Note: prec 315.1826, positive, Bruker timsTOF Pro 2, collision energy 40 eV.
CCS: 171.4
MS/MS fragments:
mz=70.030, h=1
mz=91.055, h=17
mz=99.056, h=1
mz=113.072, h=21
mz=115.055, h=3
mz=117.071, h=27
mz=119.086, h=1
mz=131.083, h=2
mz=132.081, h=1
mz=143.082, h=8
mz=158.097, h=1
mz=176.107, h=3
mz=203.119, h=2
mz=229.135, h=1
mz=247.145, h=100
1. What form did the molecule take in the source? [M+H]+
2. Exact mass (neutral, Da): 314.1743
3. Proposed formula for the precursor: C17H23N4O2+
4. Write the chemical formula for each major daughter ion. 247.145 C14H19N2O2+; 117.071 C9H9+; 113.072 C5H9N2O+
5. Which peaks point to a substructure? 91.055 = benzyl/tropylium
6. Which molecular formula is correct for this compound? C17H22N4O2
7. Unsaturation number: 9
8. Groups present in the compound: urea; benzene ring; morpholine; imidazole
9. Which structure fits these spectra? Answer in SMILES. O=C(NCCn1ccnc1)N1CCOC(Cc2ccccc2)C1
10. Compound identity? 2-benzyl-N-[2-(1H-imidazol-1-yl)ethyl]morpholine-4-carboxamide
